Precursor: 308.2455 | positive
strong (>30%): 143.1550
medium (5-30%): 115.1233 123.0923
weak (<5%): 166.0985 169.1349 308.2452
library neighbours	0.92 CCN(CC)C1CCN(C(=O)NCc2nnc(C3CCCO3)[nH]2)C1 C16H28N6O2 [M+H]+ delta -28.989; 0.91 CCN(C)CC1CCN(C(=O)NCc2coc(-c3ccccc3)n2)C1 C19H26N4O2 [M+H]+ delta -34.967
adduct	[M+H]+
candidate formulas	C16H29N5O (+3.3 ppm), C15H33NO5 (+7.7 ppm), C13H33N5OS (-7.7 ppm); 6 CHNOPSFCl formulas within 10 ppm
formula	C16H29N5O
fragments	166.0985 C8H12N3O+, 143.1550 C8H19N2+, 123.0923 C7H11N2+, 115.1233 C6H15N2+
smiles	CCN(CC)C1CCN(C(=O)NCc2ccn(C(C)C)n2)C1
name	3-(diethylamino)-N-{[1-(propan-2-yl)-1H-pyrazol-3-yl]methyl}pyrrolidine-1-carboxamide
instrument	Bruker timsTOF Pro 2
collision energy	20 eV
ccs	249.9
